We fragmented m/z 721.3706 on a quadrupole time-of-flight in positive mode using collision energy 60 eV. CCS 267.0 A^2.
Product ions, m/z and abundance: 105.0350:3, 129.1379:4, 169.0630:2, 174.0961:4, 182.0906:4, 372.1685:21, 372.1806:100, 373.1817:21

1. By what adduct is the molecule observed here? [2M+Na]+
2. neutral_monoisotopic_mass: 349.1903
3. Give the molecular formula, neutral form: C20H23N5O
4. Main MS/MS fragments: 372.1806 C20H23N5NaO+; 129.1379 C7H17N2+
5. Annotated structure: CC(NC(=O)C1CCCN1Cc1ccccc1)c1nnc2ccccn12
